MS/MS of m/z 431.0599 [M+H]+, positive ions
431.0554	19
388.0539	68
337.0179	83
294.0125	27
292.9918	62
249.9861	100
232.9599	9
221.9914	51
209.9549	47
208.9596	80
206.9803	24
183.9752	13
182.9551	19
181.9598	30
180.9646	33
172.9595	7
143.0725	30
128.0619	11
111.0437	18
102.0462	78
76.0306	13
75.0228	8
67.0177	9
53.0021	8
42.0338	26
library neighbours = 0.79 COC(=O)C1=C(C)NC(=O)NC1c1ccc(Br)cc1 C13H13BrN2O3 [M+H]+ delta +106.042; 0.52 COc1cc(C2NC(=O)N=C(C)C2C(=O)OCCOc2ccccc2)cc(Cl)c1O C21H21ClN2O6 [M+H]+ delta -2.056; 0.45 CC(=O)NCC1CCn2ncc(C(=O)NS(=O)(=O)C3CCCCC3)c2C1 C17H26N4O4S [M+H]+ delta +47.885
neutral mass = 430.0528
formula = C20H19BrN2O4
fragments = 388.0539 C19H19BrNO3+, 337.0179 C14H14BrN2O3+, 292.9918 C12H10BrN2O2+, 249.9861 C11H9BrNO+, 102.0462 C8H6+
name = 2-phenoxyethyl 4-(4-bromophenyl)-6-methyl-2-oxo-1,2,3,4-tetrahydropyrimidine-5-carboxylate
smiles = CC1=C(C(=O)OCCOc2ccccc2)C(c2ccc(Br)cc2)NC(=O)N1
instrument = Orbitrap ID-X, MSn scans merged into one pseudo-MS2
collision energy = merged NCE 20/30/40/60
